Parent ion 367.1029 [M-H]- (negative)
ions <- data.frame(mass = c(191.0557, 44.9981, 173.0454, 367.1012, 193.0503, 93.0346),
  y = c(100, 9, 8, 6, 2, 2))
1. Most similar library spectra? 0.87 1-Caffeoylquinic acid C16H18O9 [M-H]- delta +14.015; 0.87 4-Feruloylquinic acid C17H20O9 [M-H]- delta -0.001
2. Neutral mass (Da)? 368.1107
3. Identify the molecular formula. C17H20O9
4. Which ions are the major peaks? 191.0557 C7H11O6-; 173.0454 C7H9O5-; 44.9981 CHO2-
5. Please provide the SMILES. COc1cc(C=CC(=O)OC2CC(O)(C(=O)O)CC(O)C2O)ccc1O
6. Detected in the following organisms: Coffea canephora, Artemisia annua and 20 more
7. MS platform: Orbitrap ID-X
8. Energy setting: NCE 20
